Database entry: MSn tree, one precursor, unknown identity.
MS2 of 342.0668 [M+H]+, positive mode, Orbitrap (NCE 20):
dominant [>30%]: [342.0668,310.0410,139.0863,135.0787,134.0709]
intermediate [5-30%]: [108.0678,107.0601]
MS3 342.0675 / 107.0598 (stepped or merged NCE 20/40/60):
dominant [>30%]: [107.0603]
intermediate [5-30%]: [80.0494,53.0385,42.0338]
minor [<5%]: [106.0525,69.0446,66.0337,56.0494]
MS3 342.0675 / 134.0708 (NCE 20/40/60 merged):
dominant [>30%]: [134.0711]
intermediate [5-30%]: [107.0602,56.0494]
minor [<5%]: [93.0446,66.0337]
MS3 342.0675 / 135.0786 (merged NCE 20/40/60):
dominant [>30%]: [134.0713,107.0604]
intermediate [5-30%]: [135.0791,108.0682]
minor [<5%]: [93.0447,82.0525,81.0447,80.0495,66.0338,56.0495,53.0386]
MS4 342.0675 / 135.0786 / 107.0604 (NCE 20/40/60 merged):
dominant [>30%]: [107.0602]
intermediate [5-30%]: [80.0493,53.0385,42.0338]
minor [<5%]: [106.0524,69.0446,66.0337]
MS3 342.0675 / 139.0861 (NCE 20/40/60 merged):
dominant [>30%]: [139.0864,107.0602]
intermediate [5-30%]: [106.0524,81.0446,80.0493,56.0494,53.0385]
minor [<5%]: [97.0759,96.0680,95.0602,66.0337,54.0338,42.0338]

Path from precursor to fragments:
C14H17ClN3O3S+, minus C8H10ClNO3S gives C6H7N2+
C14H17ClN3O3S+, minus C7H9ClO3S gives C7H8N3+
C14H17ClN3O3S+, minus C7H8ClO3S gives C7H9N3+, minus CH2N gives C6H7N2+
C14H17ClN3O3S+, minus C7H6ClNO2S gives C7H11N2O+
Question: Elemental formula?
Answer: C14H16ClN3O3S
Question: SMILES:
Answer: COC1(c2nccn2C)CN(S(=O)(=O)c2cccc(Cl)c2)C1
